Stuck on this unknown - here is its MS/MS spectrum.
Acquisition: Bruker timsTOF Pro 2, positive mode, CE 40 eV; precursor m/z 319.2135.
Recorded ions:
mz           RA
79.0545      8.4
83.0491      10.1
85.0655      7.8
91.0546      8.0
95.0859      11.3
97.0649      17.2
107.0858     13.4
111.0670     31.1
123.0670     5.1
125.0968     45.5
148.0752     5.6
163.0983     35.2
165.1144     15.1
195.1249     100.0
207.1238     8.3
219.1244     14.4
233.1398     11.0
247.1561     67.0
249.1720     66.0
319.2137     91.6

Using [M+H]+, the arithmetic 319.2135 - 1.0073 gives 318.2062 Da for M.
The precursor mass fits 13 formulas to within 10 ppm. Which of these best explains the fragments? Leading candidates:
C17H26N4O2 +2.0 ppm, 100%
C15H31N2O3P -3.2 ppm, 97%
C16H31ClN2O2 -3.7 ppm, 91%
C10H23FN10O +6.9 ppm, 93%
C15H25F3N4 +9.7 ppm, 92%
Tie-break: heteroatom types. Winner C17H26N4O2 (+2.0 ppm, RDBE 7); runner-up C15H31N2O3P needs more element kinds.
Top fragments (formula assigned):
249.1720 C13H21N4O+, loss of C4H6O
247.1561 C13H19N4O+, loss of C4H8O
195.1249 C9H15N4O+, loss of C8H12O
163.0983 C8H11N4+, loss of C9H16O2
125.0968 C8H13O+, loss of C9H14N4O
Parts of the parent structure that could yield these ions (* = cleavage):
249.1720 *C(Nc1nccc(NC2CCCOC2)n1)C(*)(C)C
195.1249 *Nc1nccc(NC2CCCOC2)n1
125.0968 *C1C2CCOC2C1(C)C
What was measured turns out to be c1cnc(NC2C3CCOC3C2(C)C)nc1NC1CCCOC1, i.e. C17H26N4O2.
